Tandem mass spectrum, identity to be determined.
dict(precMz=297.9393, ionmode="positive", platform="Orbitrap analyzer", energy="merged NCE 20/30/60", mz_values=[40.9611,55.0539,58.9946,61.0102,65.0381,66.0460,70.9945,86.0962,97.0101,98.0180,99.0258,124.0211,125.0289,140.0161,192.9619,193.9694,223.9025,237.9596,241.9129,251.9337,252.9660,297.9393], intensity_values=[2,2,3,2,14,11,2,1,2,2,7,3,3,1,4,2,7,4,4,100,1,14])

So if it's [M+H]+, the molecule itself is 297.9393 - 1.0073 = 296.9320 Da.
Elemental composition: C7H8INO2S, -0.1 ppm, RDBE 4.
Given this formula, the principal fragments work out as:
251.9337 C6H7INS+, loss of formic acid (or H2O + CO) (CH2O2)
241.9129 C4H5INOS+, loss of C3H4O
223.9025 C4H3INS+, loss of C3H6O2
125.0289 C6H7NS+, loss of CH2IO2
Interpreted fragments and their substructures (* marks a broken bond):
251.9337 *C(C)(C)c1csc(I)n1
125.0289 *c1nc(C(*)(C)C)cs1
Hence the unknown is CC(C)(C(=O)O)c1csc(I)n1, corresponding to C7H8INO2S.
